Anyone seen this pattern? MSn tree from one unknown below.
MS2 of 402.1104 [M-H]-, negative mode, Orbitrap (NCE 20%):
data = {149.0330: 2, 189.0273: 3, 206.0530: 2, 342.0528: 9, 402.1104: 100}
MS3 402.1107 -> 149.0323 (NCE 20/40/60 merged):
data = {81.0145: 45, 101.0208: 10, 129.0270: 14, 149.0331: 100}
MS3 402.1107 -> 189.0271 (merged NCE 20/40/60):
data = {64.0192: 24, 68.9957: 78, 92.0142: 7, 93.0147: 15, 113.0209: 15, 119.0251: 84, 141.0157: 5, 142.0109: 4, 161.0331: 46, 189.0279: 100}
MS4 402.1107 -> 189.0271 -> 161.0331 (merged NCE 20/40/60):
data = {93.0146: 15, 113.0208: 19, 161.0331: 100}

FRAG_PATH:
C17H19F3N3O3S- -(C12H15NO3S)-> C5H4F3N2-
1. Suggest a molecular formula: C17H20F3N3O3S
2. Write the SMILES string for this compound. Cc1sc(NC(=O)Cn2nc(C(F)(F)F)cc2C)c(C(=O)OC(C)C)c1C
